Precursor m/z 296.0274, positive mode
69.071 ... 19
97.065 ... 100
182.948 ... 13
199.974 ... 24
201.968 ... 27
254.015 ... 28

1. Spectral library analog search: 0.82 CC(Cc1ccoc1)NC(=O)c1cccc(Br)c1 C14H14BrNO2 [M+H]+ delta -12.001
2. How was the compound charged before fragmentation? [M+H-H2O]+
3. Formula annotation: C13H16BrNO3
4. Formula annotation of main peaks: 97.065 C6H9O+, 69.071 C5H9+
5. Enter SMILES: CCC(C)(CC(=O)O)NC(=O)c1ccccc1Br
6. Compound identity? 3-[(2-bromophenyl)formamido]-3-methylpentanoic acid
7. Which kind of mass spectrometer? Bruker timsTOF Pro 2
8. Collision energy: 20 eV
9. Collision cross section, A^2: 152.1
